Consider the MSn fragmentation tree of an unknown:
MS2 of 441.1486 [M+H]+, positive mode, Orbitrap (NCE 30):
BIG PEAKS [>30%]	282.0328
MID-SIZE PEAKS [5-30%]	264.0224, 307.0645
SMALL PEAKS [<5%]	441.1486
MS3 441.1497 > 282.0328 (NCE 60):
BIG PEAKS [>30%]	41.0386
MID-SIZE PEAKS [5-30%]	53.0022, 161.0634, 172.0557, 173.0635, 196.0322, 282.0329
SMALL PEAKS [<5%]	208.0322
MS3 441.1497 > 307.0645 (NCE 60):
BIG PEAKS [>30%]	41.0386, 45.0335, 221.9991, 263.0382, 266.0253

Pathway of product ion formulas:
C23H23ClFN4O2+ -(C8H10N2)-> C15H13ClFN2O2+
Formula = C23H22ClFN4O2
Smiles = n1ccc(C)c(N2CCN(C(=O)c3cn(C4CC4)c4cc(Cl)c(F)cc4c3=O)CC2)c1
